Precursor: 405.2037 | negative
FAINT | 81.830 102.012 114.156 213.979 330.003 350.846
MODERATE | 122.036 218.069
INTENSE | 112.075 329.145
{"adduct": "[M+HCOO]-", "formula": "C20H28N2O4", "precursor_ion": "C21H29N2O6-", "rdbe": "8", "groups": "amide; methoxy; benzene ring; piperidine", "smiles": "COc1ccc(C(=O)N2CCC(NC(=O)C(C)C3CC3)CC2)cc1OC", "instrument": "Bruker timsTOF Pro 2", "collision_energy": "60 eV", "ccs": "203.2"}
